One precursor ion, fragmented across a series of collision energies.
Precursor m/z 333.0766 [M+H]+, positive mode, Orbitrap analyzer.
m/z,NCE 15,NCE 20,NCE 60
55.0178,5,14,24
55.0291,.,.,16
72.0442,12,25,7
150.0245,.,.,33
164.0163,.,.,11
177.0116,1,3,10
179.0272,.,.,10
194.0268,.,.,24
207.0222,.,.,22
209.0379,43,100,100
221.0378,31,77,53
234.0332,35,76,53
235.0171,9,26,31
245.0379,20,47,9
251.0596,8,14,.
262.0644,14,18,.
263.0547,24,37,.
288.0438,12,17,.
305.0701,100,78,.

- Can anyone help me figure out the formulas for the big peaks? 245.0379 C12H9N2O2S+; 235.0171 C10H7N2O3S+; 221.0378 C10H9N2O2S+; 209.0379 C9H9N2O2S+; 207.0222 C9H7N2O2S+; 194.0268 C9H8NO2S+; 179.0272 C8H7N2OS+; 177.0116 C8H5N2OS+
- So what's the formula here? C13H12N6O3S
- Suggested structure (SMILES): COC(=O)c1ccc2nc(NC(=O)CCn3cnnn3)sc2c1
